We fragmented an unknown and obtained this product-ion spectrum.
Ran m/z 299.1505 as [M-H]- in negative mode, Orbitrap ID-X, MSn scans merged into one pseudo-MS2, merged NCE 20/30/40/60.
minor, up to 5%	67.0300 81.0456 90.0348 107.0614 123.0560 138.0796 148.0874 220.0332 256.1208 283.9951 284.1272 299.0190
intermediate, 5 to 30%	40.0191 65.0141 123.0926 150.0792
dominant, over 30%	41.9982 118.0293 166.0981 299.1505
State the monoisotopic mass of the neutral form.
300.1586
Key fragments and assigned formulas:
166.0981 C8H12N3O-, 118.0293 C7H4NO-, 41.9982 CNO-
What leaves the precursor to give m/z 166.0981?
C8H7NO
Assigned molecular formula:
C16H20N4O2
Functional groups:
amide, methoxy, benzene ring, pyrazole
What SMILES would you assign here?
COc1ccc(C=NNC(=O)c2cc(C(C)(C)C)[nH]n2)cc1
